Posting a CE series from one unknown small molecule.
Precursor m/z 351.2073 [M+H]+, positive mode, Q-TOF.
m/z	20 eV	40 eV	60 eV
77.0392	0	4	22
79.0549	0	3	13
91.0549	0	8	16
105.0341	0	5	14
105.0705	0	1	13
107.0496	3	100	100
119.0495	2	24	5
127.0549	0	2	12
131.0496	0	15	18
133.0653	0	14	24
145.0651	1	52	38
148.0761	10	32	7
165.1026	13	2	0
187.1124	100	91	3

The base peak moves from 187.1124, C13H15O+, at the lowest energy to 107.0496, C7H7O+, at the highest.
Fragments: 187.1124 C13H15O+, 165.1026 C9H13N2O+, 148.0761 C9H10NO+, 145.0651 C10H9O+, 133.0653 C9H9O+, 131.0496 C9H7O+, 127.0549 C10H7+, 119.0495 C8H7O+
Formula: C22H26N2O2
Smiles: O=C(NCCNC1CC2(CCCC2)Oc2ccccc21)c1ccccc1
